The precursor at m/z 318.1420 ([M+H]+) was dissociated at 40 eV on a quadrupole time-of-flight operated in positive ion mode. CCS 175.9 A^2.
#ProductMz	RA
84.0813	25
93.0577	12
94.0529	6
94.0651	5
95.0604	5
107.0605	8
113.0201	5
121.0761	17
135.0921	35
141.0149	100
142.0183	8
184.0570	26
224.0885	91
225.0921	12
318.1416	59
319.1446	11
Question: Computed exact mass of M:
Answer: 317.1340
Question: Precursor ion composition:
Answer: C17H18F2N3O+
Question: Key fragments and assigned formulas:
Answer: 224.0885 C12H12F2NO+, 184.0570 C9H8F2NO+, 141.0149 C7H3F2O+, 135.0921 C8H11N2+, 121.0761 C7H9N2+, 107.0605 C6H7N2+, 93.0577 C6H7N+, 84.0813 C5H10N+
Question: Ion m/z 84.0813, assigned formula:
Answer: C5H10N+
Question: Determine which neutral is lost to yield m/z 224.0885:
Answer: C5H6N2
Question: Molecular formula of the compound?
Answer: C17H17F2N3O
Question: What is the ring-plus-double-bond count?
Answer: 10
Question: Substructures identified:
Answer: amide, aniline nitrogen, benzene ring, pyridine, piperazine, aryl fluoride
Question: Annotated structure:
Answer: c1c(C(=O)N2CCN(c3ccncc3)CC2C)ccc(F)c1F
